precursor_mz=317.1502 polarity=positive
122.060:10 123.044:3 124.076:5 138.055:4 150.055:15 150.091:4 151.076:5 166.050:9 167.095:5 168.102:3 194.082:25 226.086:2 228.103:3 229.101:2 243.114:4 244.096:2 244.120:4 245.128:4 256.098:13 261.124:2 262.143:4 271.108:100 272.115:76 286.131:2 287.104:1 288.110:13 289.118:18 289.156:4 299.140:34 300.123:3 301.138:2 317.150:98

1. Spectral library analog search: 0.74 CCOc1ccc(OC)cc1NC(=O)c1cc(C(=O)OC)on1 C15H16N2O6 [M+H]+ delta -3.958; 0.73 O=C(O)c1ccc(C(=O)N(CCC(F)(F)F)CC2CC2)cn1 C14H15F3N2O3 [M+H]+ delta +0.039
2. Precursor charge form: [M+H]+
3. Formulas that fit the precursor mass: C17H20N2O4 (+1.9 ppm), C15H25FN2S2 (-4.4 ppm), C17H21ClN4 (-8.1 ppm), C11H25ClN2O6 (+8.9 ppm), C10H25N2O7P (+9.4 ppm); 46 CHNOPSFCl formulas within 10 ppm
4. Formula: C17H20N2O4
5. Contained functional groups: amide, methoxy, benzene ring
6. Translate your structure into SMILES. CCOc1ccc(OC)cc1NC(=O)c1noc2c1CCCC2
7. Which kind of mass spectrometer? Bruker timsTOF Pro 2
8. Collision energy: 20 eV
9. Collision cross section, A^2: 175.0
